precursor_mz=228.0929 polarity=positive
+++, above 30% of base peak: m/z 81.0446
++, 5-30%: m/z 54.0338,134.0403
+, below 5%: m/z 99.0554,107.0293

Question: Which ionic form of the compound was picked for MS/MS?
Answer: [M+H]+
Question: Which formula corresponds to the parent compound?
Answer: C13H10FN3
Question: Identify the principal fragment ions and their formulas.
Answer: 134.0403 C8H5FN+, 81.0446 C4H5N2+
Question: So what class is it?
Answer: Benzonitriles
Question: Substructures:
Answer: nitrile; benzene ring; imidazole; aryl fluoride
Question: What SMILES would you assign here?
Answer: N#Cc1ccc(C2CCc3cncn32)c(F)c1
Question: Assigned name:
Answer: osilodrostat
Question: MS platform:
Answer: Orbitrap ID-X
Question: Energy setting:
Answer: NCE 60
